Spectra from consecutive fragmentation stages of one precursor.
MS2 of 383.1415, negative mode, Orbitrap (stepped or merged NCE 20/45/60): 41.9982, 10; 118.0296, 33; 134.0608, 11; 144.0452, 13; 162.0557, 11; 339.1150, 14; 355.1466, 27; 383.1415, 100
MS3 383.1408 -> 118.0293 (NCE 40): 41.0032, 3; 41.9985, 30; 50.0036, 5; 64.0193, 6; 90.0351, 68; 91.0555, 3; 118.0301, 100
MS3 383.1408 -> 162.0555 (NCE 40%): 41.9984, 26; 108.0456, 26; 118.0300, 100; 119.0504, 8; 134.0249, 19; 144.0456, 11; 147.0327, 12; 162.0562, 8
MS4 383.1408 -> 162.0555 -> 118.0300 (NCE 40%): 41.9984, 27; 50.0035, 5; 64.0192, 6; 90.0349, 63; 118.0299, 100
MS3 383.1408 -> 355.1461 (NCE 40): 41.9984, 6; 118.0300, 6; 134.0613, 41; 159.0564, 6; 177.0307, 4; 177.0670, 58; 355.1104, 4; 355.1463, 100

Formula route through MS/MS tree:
C21H20FN2O4- -(C14H16FNO3)-> C7H4NO-
C21H20FN2O4- -(C12H12FNO2)-> C9H8NO2- -(C2H4O)-> C7H4NO-
C21H20FN2O4- -(CO)-> C20H20FN2O3-
State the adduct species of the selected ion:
[M-H]-
State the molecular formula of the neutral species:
C21H21FN2O4
Write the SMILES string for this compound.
C1COCCC1(NC(=O)c1cccc2c1OC(C)C(=O)N2)c1ccc(F)cc1
